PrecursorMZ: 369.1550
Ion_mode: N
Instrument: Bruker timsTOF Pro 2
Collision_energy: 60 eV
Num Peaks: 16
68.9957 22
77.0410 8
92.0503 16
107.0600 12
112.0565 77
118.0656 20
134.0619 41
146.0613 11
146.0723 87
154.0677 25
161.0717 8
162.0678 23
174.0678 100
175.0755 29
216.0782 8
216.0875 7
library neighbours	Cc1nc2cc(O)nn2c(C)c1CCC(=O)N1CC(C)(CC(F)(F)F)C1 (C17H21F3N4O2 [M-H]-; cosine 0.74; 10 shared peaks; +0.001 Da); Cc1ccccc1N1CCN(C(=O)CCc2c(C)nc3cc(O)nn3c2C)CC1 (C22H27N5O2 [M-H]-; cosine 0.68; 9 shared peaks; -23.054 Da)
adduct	[M-H]-
formula	C17H21F3N4O2
fragments	174.0678 C9H8N3O-; 162.0678 C8H8N3O-; 154.0677 C8H9FNO-; 146.0723 C8H8N3-; 112.0565 C6H7FN-
smiles	c1(C)nc2cc(O)nn2c(C)c1CCC(=O)N1CCC(C(F)(F)F)CC1
